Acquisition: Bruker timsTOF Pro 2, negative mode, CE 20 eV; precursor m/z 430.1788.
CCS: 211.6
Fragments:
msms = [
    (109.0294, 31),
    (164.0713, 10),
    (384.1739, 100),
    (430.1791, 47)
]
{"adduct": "[M+HCOO]-", "candidate_formulas": "C21H24FN3O3 (+1.1 ppm), C14H21F2N9O2 (+5.1 ppm), C14H29F2N5OS2 (+6.3 ppm); 75 CHNOPSFCl formulas within 10 ppm", "formula": "C21H24FN3O3", "fragments": "384.1739 C21H23FN3O3-; 164.0713 C9H10NO2-; 109.0294 C6H5O2-", "rdbe": "11", "name": "1-[(2,3-dihydro-1,4-benzodioxin-2-yl)methyl]-3-[1-(4-fluorophenyl)piperidin-4-yl]urea", "smiles": "O=C(NCC1COc2ccccc2O1)NC1CCN(c2ccc(F)cc2)CC1"}
